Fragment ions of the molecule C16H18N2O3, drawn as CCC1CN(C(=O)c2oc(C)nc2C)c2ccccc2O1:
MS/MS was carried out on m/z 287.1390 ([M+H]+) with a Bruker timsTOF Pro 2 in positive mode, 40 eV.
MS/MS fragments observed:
pic 120.0453 intensité 100 C7H6NO+
pic 134.0615 intensité 99 C8H8NO+
pic 146.0608 intensité 43 C9H8NO+
pic 150.0557 intensité 66 C8H8NO2+
pic 161.0732 intensité 65 C9H9N2O+
pic 186.0556 intensité 45
pic 203.0836 intensité 48
